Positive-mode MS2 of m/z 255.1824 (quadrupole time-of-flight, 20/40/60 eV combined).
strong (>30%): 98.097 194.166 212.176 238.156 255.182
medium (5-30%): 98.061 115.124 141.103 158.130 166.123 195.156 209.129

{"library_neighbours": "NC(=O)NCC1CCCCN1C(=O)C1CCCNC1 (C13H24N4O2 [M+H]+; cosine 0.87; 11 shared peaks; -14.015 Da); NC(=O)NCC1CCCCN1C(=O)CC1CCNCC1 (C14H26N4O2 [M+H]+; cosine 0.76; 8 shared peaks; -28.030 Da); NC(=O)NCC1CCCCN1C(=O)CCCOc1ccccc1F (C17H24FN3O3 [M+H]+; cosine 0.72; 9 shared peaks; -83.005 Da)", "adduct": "[M+H]+", "neutral_mass": "254.1743", "formula": "C12H22N4O2", "smiles": "NC(=O)NCC1CCCCN1C(=O)C1CCNC1"}
